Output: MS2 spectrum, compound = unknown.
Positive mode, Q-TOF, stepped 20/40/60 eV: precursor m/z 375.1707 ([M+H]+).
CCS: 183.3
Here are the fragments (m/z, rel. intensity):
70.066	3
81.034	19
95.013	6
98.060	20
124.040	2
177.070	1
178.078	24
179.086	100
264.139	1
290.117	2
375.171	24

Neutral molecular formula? C23H22N2O3. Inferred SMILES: O=C(NCc1ccccc1-c1ccc(CN2CCCC2=O)cc1)c1ccoc1.
